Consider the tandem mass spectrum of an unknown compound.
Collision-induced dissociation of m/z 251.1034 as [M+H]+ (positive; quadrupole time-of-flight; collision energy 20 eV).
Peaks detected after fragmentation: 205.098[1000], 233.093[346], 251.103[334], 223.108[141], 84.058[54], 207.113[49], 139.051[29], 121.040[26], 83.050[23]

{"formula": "C12H14N2O4", "smiles": "CC1(NC(=O)c2ccnc(C(=O)O)c2)CCOC1"}
